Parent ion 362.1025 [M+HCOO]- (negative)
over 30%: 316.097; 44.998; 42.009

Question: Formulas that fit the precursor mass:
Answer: C15H16ClN5O (-0.1 ppm), C13H20FN3OS2 (+3.5 ppm), C10H16ClF4N5 (+4.0 ppm), C9H20FN3O6S (-4.4 ppm); 28 CHNOPSFCl formulas within 5 ppm
Question: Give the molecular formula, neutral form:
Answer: C15H16ClN5O
Question: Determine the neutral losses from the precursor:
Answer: CH2O2 (formic acid from the adduct) to 316.097
Question: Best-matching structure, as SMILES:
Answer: CCCn1nnnc1NCc1ccc(-c2ccccc2Cl)o1
Question: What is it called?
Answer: N-{[5-(2-chlorophenyl)furan-2-yl]methyl}-1-propyl-1H-tetrazol-5-amine
Question: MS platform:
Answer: Orbitrap ID-X
Question: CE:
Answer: 20% (normalized)
